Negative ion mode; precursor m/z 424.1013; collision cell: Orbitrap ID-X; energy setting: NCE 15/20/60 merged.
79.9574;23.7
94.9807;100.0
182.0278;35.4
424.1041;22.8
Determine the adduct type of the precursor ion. [M+Cl]-
Formula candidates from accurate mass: C18H20FN5O2S (-0.7 ppm), C12H19F4N5O5 (-0.9 ppm), C15H26F3NO3S2 (+3.3 ppm); 55 CHNOPSFCl formulas within 5 ppm
What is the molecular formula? C18H20FN5O2S
Resolved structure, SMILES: Cc1c(NC(=O)NC(CCO)c2cccs2)nnn1Cc1ccccc1F
